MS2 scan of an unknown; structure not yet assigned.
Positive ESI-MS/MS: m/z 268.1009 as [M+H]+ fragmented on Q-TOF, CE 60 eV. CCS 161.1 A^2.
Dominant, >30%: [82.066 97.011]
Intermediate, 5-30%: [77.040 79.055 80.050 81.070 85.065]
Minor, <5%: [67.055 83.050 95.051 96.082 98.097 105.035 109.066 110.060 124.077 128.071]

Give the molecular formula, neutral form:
C13H17NO3S
Please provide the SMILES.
O=C(O)CC1CCN(C(=O)Cc2ccsc2)CC1
Proper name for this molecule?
2-{1-[2-(thiophen-3-yl)acetyl]piperidin-4-yl}acetic acid
